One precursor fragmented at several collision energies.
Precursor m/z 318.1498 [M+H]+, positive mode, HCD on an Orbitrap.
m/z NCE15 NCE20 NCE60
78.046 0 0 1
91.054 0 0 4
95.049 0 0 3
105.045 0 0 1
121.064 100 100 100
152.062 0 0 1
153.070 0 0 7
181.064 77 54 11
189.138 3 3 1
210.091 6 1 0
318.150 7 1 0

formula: C21H19NO2
smiles: COc1ccc(CNC(=O)c2ccccc2-c2ccccc2)cc1
